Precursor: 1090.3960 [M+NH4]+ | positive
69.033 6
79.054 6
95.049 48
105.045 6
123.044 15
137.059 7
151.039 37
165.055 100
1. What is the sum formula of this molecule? C48H64O27
2. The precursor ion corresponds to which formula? C48H68NO27+
3. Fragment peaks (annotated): 165.055 C9H9O3+; 137.059 C8H9O2+; 95.049 C6H7O+; 79.054 C6H7+; 69.033 C4H5O+
4. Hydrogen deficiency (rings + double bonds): 17
5. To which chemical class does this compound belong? Saccharolipids
6. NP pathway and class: Terpenoids > Monoterpenoids > Secoiridoid monoterpenoids
7. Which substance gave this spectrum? Oleonuezhenide
8. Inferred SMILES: CC=C1C(OC2OC(CO)C(O)C(O)C2O)OC=C(C(=O)OC)C1CC(=O)OCC1OC(OCCc2ccc(O)cc2)C(OC(=O)CC2C(C(=O)OC)=COC(OC3OC(CO)C(O)C(O)C3O)C2=CC)C(O)C1O
9. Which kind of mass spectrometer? Orbitrap ID-X
10. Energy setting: NCE 60%
